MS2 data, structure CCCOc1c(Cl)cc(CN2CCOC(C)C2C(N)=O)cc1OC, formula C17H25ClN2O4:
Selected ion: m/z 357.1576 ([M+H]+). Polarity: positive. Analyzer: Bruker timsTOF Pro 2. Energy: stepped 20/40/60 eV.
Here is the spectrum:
121.029 2
128.003 7
155.998 9
171.022 100
213.068 15
